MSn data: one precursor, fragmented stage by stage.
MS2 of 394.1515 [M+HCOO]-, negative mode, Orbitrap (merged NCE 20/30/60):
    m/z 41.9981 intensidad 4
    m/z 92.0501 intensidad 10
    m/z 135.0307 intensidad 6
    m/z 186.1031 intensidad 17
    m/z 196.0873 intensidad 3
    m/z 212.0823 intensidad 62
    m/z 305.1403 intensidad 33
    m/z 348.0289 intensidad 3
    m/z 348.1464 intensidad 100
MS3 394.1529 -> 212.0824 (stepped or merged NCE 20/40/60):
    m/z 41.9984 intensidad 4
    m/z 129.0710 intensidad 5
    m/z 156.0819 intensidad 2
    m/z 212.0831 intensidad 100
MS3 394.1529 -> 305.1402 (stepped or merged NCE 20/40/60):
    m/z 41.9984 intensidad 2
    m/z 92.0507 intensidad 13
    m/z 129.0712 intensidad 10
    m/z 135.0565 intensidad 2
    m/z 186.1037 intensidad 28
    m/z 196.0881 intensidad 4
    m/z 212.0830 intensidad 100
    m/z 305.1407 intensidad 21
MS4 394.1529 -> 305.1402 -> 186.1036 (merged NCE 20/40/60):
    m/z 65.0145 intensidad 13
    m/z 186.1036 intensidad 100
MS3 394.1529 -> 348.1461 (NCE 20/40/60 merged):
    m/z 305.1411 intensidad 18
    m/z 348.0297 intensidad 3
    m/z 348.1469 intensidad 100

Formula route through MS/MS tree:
C20H20N5O4- -(C8H10N2O3)-> C12H10N3O-
C20H20N5O4- -(C2H3NO3)-> C18H17N4O- -(C7H5NO)-> C11H12N3-
C20H20N5O4- -(CH2O2)-> C19H18N5O2-
1. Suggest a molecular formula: C19H19N5O2
2. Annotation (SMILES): Cc1cc(C)cc(-c2cc(NC(=O)c3ccc(NC(N)=O)cc3)n[nH]2)c1
